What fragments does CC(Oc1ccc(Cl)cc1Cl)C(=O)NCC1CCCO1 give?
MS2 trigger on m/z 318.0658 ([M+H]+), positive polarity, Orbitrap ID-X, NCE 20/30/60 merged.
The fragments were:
strong (>30%): 84.0568 85.0646 157.1096 188.9868 318.0657
medium (5-30%): 67.0541 74.0599 100.0755 102.0912 125.0152 126.0912 128.1068 154.0178 156.1017 234.0084 300.0553
